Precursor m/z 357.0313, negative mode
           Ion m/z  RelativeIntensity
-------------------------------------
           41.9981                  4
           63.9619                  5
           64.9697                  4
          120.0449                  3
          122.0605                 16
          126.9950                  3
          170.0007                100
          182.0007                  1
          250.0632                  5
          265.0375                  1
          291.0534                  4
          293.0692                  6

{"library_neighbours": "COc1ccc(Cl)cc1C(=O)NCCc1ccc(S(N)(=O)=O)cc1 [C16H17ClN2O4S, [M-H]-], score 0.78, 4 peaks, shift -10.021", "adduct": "[M-H]-", "candidate_formulas": "C20H7FN2O4 (-1.1 ppm), C14H15ClN2O5S (-1.2 ppm), C11H13ClF2N2O7 (+1.8 ppm), C9H15ClF4N2O4S (+2.4 ppm), C14H11N6O2PS (-4.5 ppm); 83 CHNOPSFCl formulas within 5 ppm", "formula": "C14H15ClN2O5S", "diagnostic_ions": "41.9981 = cyanate", "smiles": "NC(=O)C1CCS(=O)(=O)C12CN(C(=O)c1ccc(Cl)c(O)c1)C2", "instrument": "Orbitrap ID-X", "collision_energy": "30% (normalized)"}
